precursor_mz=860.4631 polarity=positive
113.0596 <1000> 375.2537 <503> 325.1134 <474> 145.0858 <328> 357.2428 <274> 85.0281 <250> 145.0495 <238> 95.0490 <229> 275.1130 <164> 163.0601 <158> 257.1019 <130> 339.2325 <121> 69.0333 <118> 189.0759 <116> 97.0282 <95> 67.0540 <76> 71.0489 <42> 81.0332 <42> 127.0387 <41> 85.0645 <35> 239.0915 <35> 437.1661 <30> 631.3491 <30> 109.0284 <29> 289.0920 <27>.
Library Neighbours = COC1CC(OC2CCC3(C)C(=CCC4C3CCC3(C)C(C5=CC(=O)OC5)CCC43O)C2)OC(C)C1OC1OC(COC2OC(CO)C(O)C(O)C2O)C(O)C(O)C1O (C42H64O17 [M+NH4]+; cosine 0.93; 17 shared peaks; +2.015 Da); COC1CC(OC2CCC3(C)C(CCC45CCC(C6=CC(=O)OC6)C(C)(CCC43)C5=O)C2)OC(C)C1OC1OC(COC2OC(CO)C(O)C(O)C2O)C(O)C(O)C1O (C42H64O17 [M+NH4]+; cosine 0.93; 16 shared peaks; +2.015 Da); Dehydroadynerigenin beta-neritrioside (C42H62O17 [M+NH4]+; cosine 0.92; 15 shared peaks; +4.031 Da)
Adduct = [M+NH4]+
Neutral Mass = 842.4300
Formula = C42H66O17
Fragments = 375.2537 C23H35O4+; 357.2428 C23H33O3+; 325.1134 C12H21O10+; 145.0858 C7H13O3+; 145.0495 C6H9O4+; 113.0596 C6H9O2+; 95.0490 C6H7O+; 85.0281 C4H5O2+
Class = Steroids and steroid derivatives / Steroid lactones
Smiles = COC1CC(OC2CCC3(C)C(CCC4C3CCC3(C)C(C5=CC(=O)OC5)CCC43O)C2)OC(C)C1OC1OC(COC2OC(CO)C(O)C(O)C2O)C(O)C(O)C1O
Name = Echujin
Reported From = Nerium oleander
Instrument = Orbitrap ID-X
Collision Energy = stepped or merged NCE 15/20/60
